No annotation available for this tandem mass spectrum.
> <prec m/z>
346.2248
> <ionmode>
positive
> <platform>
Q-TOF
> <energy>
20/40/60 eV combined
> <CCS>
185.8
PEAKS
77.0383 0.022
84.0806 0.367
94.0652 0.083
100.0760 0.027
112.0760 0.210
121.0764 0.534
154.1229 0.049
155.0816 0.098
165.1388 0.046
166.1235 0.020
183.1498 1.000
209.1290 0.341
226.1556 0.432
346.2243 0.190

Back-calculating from [M+H]+, 346.2248 - 1.0073 yields a neutral mass of 345.2175 Da.
Elemental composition C18H27N5O2 (+3.0 ppm, RDBE 8), picked from 17 formulas within 10 ppm.
Explained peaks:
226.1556 C11H20N3O2+, loss of C7H8N2
209.1290 C11H17N2O2+, loss of C7H11N3
183.1498 C10H19N2O+, loss of C8H9N3O
121.0764 C7H9N2+, loss of C11H19N3O2
84.0806 C5H10N+, loss of C13H18N4O2; tetrahydropyridinium (piperidine type)
Suggested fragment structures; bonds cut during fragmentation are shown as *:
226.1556 *NC(=O)N1CCCC(C(=O)NCC2CC2)C1
209.1290 *C(=O)N1CCCC(C(=O)NCC2CC2)C1
183.1498 *N1CCCC(C(=O)NCC2CC2)C1
121.0764 *C1CCCc2cn[nH]c21
So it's O=C(NCC1CC1)C1CCCN(C(=O)NC2CCCc3cn[nH]c32)C1, which fits C18H27N5O2.
